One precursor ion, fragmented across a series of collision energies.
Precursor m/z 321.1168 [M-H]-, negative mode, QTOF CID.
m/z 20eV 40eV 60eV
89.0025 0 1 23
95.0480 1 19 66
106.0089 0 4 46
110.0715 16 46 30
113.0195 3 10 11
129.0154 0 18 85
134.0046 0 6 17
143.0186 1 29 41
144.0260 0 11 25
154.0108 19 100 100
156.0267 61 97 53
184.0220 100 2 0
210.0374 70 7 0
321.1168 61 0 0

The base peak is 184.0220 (C8H4F2NO2-) when the collision energy is low and 154.0108 (C7H2F2NO-) when it is high.
- Fragment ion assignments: 210.0374 C10H6F2NO2-, 184.0220 C8H4F2NO2-, 156.0267 C7H4F2NO-, 154.0108 C7H2F2NO-, 144.0260 C9H3FN-, 134.0046 C7HFNO-, 129.0154 C6H3F2O-, 113.0195 C6H3F2-
- Which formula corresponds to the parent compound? C15H16F2N4O2
- Putative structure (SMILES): Cc1cc(NC(=O)CN2CCOc3cc(F)c(F)cc32)n(C)n1
